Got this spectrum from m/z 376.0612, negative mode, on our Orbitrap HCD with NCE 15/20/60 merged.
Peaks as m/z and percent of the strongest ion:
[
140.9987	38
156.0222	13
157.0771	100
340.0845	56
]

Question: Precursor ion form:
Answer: [M+Cl]-
Question: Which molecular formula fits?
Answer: C18H16ClN3O2
Question: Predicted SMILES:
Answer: COc1ccc(Cl)cc1NC(=O)Nc1cc(C)nc2ccccc12
